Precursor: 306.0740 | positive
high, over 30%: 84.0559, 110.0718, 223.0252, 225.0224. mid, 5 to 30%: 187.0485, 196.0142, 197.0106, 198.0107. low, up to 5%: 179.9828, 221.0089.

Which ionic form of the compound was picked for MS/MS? [M+H]+. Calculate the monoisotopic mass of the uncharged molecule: 305.0655. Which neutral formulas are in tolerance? C11H16NO7P (+0.9 ppm), C13H20ClNOS2 (-2.5 ppm), C6H17ClFN7S2 (+2.6 ppm), C9H17ClFNO7 (-3.4 ppm), C11H11ClF3N5 (+4.0 ppm); 60 CHNOPSFCl formulas within 10 ppm. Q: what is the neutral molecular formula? C11H11ClF3N5. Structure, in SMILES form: CC(Nc1ncc(C(F)(F)F)cc1Cl)c1nncn1C. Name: 3-chloro-N-[1-(4-methyl-4H-1,2,4-triazol-3-yl)ethyl]-5-(trifluoromethyl)pyridin-2-amine. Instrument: Bruker timsTOF Pro 2. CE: 40 eV. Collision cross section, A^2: 164.9.
